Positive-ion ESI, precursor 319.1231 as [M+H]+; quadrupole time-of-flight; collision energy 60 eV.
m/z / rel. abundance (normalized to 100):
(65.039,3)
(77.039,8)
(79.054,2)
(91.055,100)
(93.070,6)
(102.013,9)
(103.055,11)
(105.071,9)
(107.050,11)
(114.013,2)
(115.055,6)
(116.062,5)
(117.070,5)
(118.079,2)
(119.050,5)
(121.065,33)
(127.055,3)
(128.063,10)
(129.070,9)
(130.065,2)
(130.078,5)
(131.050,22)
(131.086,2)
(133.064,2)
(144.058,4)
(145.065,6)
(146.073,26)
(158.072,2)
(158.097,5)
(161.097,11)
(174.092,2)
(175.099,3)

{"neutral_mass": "318.1150", "formula": "C15H18N4O2S", "groups": "amide; methoxy; tertiary amine; benzene ring; pyrrolidine", "smiles": "c1ccc(OC)c(C2CCCN2CC(=O)Nc2nncs2)c1"}
